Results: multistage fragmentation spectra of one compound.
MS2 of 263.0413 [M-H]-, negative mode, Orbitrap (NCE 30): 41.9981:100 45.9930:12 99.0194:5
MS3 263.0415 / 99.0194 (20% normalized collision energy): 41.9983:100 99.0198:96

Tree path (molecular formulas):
C10H7N4O5-, minus C7H4N2O3 gives C3H3N2O2-
Formula	C10H8N4O5
Name	Furagin
Smiles	O=C1CN(N=CC=Cc2ccc([N+](=O)[O-])o2)C(=O)N1
